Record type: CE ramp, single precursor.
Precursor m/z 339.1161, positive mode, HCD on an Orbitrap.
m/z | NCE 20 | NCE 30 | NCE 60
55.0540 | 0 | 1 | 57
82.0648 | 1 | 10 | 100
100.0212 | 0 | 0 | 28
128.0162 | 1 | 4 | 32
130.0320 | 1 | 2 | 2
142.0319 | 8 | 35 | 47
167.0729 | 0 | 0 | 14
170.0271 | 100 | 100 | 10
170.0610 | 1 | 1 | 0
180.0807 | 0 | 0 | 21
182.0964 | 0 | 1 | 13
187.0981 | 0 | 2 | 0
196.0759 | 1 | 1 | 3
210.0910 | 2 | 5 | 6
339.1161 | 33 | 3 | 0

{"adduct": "[M+H]+", "fragments": "182.0964 C13H12N+, 180.0807 C13H10N+, 170.0271 C7H8NO2S+, 167.0729 C12H9N+, 142.0319 C6H8NOS+, 128.0162 C5H6NOS+, 100.0212 C4H6NS+", "formula": "C19H18N2O2S", "smiles": "Cc1nc(SCC(=O)N(c2ccccc2)c2ccccc2)oc1C", "name": "2-[(4,5-dimethyl-1,3-oxazol-2-yl)sulfanyl]-N,N-diphenylacetamide"}
